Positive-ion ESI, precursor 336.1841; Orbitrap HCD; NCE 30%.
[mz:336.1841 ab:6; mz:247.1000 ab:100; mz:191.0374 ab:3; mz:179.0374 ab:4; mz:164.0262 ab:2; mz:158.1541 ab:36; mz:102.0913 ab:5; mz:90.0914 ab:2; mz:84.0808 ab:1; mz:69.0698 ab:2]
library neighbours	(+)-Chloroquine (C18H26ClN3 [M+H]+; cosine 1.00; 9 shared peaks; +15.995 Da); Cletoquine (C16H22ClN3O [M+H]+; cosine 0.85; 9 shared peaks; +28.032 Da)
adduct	[M+H]+
candidate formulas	C18H26ClN3O (+1.1 ppm), C14H27FN3O3P (-1.7 ppm), C16H30FNOS2 (+4.6 ppm); 14 CHNOPSFCl formulas within 5 ppm
formula	C18H26ClN3O
fragments	247.1000 C14H16ClN2+, 179.0374 C9H8ClN2+, 158.1541 C9H20NO+, 102.0913 C5H12NO+
class	Quinolines and derivatives / Aminoquinolines and derivatives
smiles	CCN(CCO)CCCC(C)Nc1ccnc2cc(Cl)ccc12
name	Hydroxychloroquine
